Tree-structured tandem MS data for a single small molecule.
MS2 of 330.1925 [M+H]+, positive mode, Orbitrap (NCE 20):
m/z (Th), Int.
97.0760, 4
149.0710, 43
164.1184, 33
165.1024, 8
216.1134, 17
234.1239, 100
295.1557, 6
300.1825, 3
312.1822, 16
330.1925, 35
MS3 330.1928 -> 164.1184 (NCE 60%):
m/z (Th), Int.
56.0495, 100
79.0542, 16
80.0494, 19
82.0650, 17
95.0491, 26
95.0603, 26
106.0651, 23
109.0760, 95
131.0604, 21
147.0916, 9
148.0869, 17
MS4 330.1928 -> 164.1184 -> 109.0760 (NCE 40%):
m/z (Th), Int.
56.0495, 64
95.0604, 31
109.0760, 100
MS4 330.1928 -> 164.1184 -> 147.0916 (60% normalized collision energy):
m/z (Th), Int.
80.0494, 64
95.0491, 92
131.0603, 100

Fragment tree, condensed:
C17H24N5O2+ -(C8H10N2O2)-> C9H14N3+ -(C3H5N)-> C6H9N2+
C17H24N5O2+ -(C8H10N2O2)-> C9H14N3+ -(H3N)-> C9H11N2+
Formula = C17H23N5O2
Smiles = Cc1c(C2OCCC2NC(=O)c2ccnc(N(C)C)c2)cnn1C
